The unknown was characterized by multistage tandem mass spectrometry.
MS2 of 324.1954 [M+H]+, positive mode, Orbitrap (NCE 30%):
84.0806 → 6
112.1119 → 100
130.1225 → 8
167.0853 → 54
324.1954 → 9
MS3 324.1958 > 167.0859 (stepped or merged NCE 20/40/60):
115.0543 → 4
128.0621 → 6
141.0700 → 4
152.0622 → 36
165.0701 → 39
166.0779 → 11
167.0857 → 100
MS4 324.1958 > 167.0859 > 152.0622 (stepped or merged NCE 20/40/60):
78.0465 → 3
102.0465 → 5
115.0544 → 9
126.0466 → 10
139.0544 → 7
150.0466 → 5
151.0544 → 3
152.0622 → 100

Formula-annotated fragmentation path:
C21H26NO2+ -(C8H15NO2)-> C13H11+ -(CH3)-> C12H8+
FORMULA: C21H25NO2
CLASS: Benzene and substituted derivatives / Diphenylmethanes
SMILES: CCN1CCCC(OC(=O)C(c2ccccc2)c2ccccc2)C1
NAME: piperidolate
